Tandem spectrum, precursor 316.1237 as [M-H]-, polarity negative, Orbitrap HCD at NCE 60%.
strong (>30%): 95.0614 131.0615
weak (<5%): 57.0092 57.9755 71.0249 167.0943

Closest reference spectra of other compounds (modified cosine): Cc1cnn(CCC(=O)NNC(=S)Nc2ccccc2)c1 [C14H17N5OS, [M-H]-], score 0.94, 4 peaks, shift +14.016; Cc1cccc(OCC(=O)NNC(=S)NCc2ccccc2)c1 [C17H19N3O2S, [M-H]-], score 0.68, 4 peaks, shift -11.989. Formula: C15H19N5OS. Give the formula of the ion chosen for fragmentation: C15H18N5OS-. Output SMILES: Cc1cccc(NC(=S)NNC(=O)Cn2nc(C)cc2C)c1.
